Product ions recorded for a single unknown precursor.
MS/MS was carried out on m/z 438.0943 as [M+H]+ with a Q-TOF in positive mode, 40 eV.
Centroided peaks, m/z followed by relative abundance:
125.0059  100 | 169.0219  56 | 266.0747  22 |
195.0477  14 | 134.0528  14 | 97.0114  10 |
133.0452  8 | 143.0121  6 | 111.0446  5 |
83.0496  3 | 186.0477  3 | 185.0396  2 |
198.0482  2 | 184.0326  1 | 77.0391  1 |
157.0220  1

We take [M+H]+, so the intact neutral weighs 438.0943 - 1.0073 = 437.0870 Da.
10 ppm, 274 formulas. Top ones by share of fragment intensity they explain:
C18H16FN3O9 -0.1 ppm, 100%
C14H12F5N7O4 -0.2 ppm, 100%
C21H21ClFNO4S +1.5 ppm, 100%
C21H21ClFNO4S and C18H16FN3O9 explain the fragments about equally well. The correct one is C21H21ClFNO4S (+1.5 ppm, RDBE 11).
My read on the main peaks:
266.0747 C14H14ClFNO+, loss of C7H8O3S
195.0477 C10H11O2S+, loss of C11H11ClFNO2
169.0219 C9H7ClF+, loss of C12H15NO4S
134.0528 C9H7F+, loss of C12H15ClNO4S
133.0452 C9H6F+, loss of C12H16ClNO4S
125.0059 C6H5OS+, loss of C15H17ClFNO3
111.0446 C6H7O2+, loss of C15H15ClFNO2S
Explained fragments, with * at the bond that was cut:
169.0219 *C1CC1c1ccc(Cl)c(F)c1
134.0528 *c1ccc(C2CC2*)cc1F
133.0452 *c1ccc(C2CC2*)cc1F
111.0446 *C(=O)C1(*)CCOCC1
Record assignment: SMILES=C1CC(C(=O)NC2CC2c2ccc(Cl)c(F)c2)(S(=O)(=O)c2ccccc2)CCO1; formula=C21H21ClFNO4S
